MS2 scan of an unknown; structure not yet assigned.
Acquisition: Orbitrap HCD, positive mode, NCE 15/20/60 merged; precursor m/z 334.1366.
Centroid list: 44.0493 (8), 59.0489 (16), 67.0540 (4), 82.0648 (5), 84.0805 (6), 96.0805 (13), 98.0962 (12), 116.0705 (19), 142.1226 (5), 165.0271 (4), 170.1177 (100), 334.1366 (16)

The [M+H]+ assignment implies a neutral mass of 334.1366 - 1.0073 = 333.1293 Da.
Elemental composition C14H18F3N3O3 (-2.1 ppm, RDBE 6), picked from 26 formulas within 5 ppm.
Observed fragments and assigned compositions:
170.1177 C9H16NO2+, loss of C5H3F3N2O
116.0705 C5H10NO2+, loss of C9H9F3N2O
98.0962 C6H12N+, loss of C8H7F3N2O3
96.0805 C6H10N+, loss of C8H9F3N2O3
59.0489 C3H7O+, loss of C11H12F3N3O2
The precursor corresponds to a C14H18F3N3O3 species with structure c1(C(F)(F)F)ccnc(OC2CCN(C(=O)COCC)CC2)n1.
